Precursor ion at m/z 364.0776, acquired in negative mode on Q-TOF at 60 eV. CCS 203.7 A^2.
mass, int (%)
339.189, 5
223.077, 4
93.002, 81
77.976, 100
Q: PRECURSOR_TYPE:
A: [M-H]-
Q: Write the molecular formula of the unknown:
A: C18H20ClNO3S
Q: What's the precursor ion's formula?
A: C18H19ClNO3S-
Q: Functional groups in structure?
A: amide, sulfone, benzene ring, aryl chloride
Q: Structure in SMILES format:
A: O=C(CS(=O)(=O)CCCc1ccccc1)NCc1ccc(Cl)cc1
